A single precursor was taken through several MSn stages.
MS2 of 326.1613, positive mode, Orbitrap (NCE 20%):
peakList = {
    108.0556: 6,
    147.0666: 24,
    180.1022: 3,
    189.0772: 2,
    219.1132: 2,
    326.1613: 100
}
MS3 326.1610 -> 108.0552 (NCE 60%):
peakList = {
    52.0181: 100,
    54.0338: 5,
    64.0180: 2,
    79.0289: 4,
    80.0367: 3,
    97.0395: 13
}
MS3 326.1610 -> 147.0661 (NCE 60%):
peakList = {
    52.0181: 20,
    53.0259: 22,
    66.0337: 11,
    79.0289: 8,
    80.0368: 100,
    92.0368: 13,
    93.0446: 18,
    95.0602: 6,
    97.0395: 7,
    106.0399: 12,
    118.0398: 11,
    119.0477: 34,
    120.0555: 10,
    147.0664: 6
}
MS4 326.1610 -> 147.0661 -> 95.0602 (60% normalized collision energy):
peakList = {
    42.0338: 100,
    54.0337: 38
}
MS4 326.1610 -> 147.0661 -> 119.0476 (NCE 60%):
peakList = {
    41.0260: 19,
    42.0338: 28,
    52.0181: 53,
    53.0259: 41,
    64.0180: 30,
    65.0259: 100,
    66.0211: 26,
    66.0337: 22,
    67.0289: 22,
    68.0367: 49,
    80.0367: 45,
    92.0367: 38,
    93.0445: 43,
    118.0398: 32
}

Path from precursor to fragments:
C17H20N5O2+ -(C10H13NO2)-> C7H7N4+ -(C2N2)-> C5H7N2+
C17H20N5O2+ -(C10H13NO2)-> C7H7N4+ -(CH2N)-> C6H5N3+
Question: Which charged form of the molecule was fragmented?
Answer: [M+H]+
Question: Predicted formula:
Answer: C17H19N5O2
Question: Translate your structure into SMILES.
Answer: COc1ccc(NC(=O)CCNc2cnc3cnccn23)c(C)c1
Question: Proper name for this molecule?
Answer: 3-({IMIDAZO[1,2-A]PYRAZIN-3-YL}AMINO)-N-(4-METHOXY-2-METHYLPHENYL)PROPANAMIDE
